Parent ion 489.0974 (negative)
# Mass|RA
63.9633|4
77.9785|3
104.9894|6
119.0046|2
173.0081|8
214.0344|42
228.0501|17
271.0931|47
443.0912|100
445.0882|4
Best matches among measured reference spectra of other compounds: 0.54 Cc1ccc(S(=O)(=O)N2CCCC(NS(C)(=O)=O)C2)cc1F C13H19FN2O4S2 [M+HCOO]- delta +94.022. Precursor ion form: [M+HCOO]-. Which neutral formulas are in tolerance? C19H22F2N2O4S2 (+0.7 ppm), C19H14F6N4O2 (-6.5 ppm), C15H26FN2O6PS2 (+8.6 ppm), C25H14F6O (+9.7 ppm); 340 CHNOPSFCl formulas within 10 ppm. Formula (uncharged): C19H22F2N2O4S2. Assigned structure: CC1CN(S(=O)(=O)Cc2ccc(F)cc2)CCN1S(=O)(=O)Cc1ccc(F)cc1. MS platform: Bruker timsTOF Pro 2. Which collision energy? stepped 20/40/60 eV. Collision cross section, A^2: 198.6.
